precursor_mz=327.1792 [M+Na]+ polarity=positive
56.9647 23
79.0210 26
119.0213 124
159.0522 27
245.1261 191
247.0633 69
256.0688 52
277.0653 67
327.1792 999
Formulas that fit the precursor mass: C16H24N4O2 (+0.2 ppm), C16H32OS2 (+1.7 ppm), C9H24N10S (-2.1 ppm), C11H25ClN8 (+3.0 ppm), C15H28O6 (+4.6 ppm); 7 CHNOPSFCl formulas within 5 ppm
Formula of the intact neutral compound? C16H24N4O2
Please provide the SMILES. COCC1(c2noc(CCn3cc(C)cn3)n2)CCCCC1
Which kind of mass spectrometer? Orbitrap ID-X, MSn scans merged into one pseudo-MS2
Energy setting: stepped or merged NCE 20/30/40/60
